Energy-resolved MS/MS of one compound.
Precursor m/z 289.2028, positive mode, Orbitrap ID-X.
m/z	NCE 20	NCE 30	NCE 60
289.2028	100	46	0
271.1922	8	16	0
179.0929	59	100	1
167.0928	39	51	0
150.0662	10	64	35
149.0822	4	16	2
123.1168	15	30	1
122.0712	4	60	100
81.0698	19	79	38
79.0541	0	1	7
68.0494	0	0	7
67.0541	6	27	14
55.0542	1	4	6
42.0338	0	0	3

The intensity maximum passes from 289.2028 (C16H25N4O+) at low energy to 122.0712 (C6H8N3+) at high energy.
Adduct: [M+H]+
Formula: C16H24N4O
Smiles: O=C(NC1CC1C1CCCCC1)C1CCCn2ncnc21
